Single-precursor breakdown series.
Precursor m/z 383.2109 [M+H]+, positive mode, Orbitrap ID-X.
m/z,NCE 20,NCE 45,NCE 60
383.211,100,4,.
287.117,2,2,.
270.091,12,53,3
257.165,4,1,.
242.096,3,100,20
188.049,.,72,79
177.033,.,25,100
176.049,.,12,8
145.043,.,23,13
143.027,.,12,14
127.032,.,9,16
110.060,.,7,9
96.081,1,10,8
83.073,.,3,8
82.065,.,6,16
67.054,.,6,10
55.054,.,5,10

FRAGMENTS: 270.091 C11H16N3O3S+; 242.096 C10H16N3O2S+; 188.049 C6H10N3O2S+; 176.049 C5H10N3O2S+; 145.043 C5H9N2OS+; 143.027 C5H7N2OS+; 82.065 C5H8N+; 67.054 C5H7+
FORMULA: C18H30N4O3S
SMILES: CCn1cnc(S(=O)(=O)N2CCC(C(=O)NC3CCCCCC3)CC2)c1
